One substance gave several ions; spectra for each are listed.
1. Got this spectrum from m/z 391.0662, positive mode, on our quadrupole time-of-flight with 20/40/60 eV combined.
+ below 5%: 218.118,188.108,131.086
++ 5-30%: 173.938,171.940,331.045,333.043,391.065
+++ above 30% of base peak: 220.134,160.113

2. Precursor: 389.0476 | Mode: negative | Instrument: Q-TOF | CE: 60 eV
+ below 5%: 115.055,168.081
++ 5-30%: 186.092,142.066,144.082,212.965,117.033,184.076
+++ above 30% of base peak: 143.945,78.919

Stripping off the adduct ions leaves 390.0589 from 391.0662 as [M+H]+, 390.0549 from 389.0476 as [M-H]-.
Molecular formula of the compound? C18H19BrN2O3. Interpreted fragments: from the [M-H]- precursor, 186.092 C12H12NO-, 144.082 C10H10N-, 143.945 C4H3BrN-, 142.066 C10H8N-, 78.919 Br-. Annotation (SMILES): COC(=O)C1(c2ccccc2)CCN(C(=O)c2cc(Br)c[nH]2)CC1.
